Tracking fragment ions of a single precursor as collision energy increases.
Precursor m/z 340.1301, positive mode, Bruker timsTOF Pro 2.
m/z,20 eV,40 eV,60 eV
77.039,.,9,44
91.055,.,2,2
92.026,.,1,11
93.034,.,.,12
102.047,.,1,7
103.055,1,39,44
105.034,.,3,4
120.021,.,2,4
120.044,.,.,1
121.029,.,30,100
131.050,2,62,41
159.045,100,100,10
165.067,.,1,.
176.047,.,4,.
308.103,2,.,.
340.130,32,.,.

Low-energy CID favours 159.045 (C10H7O2+), whereas high-energy CID favours 121.029 (C7H5O2+).
Question: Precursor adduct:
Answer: [M+H]+
Question: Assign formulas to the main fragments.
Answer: 159.045 C10H7O2+, 131.050 C9H7O+, 121.029 C7H5O2+, 103.055 C8H7+, 93.034 C6H5O+, 77.039 C6H5+
Question: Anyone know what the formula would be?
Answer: C18H17N3O4
Question: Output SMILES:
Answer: C#CCOc1ccc(C(=O)N2CCc3[nH]nc(C(=O)OC)c3C2)cc1
